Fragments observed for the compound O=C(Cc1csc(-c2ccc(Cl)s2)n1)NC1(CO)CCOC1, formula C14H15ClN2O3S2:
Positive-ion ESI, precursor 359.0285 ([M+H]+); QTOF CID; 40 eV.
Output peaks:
Mass:
83.0497 101.0603 213.9555 240.9664 241.9504
abundance:
40 35 999 251 65
